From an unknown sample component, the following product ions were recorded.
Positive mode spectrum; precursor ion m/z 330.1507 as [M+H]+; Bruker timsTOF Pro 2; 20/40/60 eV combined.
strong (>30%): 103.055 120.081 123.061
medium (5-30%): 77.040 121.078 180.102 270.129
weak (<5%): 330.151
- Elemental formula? C19H20FNO3
- Suggested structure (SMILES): COC(=O)C(Cc1ccccc1)NC(=O)C(C)c1cccc(F)c1
